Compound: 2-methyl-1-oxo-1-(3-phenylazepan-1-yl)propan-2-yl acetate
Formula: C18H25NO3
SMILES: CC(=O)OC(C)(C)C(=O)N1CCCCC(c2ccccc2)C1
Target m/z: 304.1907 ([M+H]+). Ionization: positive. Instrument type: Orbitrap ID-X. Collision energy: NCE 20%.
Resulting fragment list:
59.0491;3
174.1278;100
176.1434;15
216.1749;5
244.1696;19
262.1803;2
